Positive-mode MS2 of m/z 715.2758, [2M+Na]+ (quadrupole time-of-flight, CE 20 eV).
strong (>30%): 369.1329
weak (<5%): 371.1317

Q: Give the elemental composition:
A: C20H18N4O2
Q: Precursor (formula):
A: C40H36N8NaO4+
